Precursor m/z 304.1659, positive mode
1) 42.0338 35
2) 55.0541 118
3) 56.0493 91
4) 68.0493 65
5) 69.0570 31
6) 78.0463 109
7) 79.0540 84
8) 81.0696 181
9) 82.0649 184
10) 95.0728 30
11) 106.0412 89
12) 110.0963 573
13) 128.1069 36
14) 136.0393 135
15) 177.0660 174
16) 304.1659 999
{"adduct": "[M+H]+", "formula": "C16H21N3O3", "smiles": "CN(C(=O)Cc1ccc([N+](=O)[O-])cc1)C1CN2CCC1CC2", "instrument": "Orbitrap ID-X, MSn scans merged into one pseudo-MS2", "collision_energy": "merged NCE 20/40/45/60"}
